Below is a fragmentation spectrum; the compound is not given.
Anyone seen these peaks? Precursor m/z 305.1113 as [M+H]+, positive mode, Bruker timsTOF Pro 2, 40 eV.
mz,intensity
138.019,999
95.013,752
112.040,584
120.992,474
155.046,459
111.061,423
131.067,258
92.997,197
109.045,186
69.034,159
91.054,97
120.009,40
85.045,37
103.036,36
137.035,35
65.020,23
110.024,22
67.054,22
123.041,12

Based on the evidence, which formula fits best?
C13H15F3N2O3
SMILES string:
NC(=O)c1cc(C(=O)NC2CCCC(C(F)(F)F)C2)co1
